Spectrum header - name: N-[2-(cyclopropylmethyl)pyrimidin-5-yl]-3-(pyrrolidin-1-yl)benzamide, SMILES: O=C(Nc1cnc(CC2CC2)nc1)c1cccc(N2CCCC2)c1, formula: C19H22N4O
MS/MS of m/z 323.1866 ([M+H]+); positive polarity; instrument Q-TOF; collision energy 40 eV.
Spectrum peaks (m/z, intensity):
Dominant (30-100%): 146.097, 174.092 | Intermediate (5-30%): 176.083, 323.187 | Minor (0-5%): 104.050, 118.065, 151.087, 242.129
Collision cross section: 189.9
